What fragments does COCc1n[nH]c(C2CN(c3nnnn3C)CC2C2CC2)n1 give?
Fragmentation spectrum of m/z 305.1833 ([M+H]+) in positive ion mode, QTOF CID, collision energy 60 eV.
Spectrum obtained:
strong (>30%): 77.039 79.054 80.049 82.065 91.054 92.050 93.058 105.045 106.065 117.058 118.065 119.061
